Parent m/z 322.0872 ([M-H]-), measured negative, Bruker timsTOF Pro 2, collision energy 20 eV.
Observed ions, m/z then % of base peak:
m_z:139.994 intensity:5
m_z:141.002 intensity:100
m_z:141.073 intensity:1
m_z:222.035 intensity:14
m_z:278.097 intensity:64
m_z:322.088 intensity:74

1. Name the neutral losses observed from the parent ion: CO2 (carbon dioxide) to 278.097
2. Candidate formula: C14H17N3O4S
3. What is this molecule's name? 4-[(1-tert-butyl-1H-pyrazol-4-yl)sulfamoyl]benzoic acid
4. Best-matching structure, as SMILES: C(C)(C)(C)n1cc(NS(=O)(=O)c2ccc(C(=O)O)cc2)cn1
